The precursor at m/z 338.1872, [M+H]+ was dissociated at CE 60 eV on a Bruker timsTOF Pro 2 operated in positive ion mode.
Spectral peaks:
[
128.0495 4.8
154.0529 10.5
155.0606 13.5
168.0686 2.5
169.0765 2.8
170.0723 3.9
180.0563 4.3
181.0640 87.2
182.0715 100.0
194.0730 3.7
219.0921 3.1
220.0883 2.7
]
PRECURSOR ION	C20H24N3O2+
FORMULA	C20H23N3O2
SMILES	N#Cc1cnc2ccccc2c1N1CCC(OCC2CCOC2)CC1
NAME	4-{4-[(oxolan-3-yl)methoxy]piperidin-1-yl}quinoline-3-carbonitrile
